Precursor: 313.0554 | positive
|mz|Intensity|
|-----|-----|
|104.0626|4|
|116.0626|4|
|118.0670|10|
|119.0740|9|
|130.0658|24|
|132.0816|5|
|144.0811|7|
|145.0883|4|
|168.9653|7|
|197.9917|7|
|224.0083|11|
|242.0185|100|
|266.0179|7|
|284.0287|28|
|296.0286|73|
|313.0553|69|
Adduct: [M+H]+
Formula: C13H17BrN2O2
Precursor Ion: C13H18BrN2O2+
Fragments: 296.0286 C13H15BrNO2+, 284.0287 C12H15BrNO2+, 242.0185 C10H13BrNO+
Smiles: NCCC(=O)N1CCOC(c2ccccc2Br)C1
Instrument: Bruker timsTOF Pro 2
Collision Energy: stepped 20/40/60 eV
Ccs: 166.5
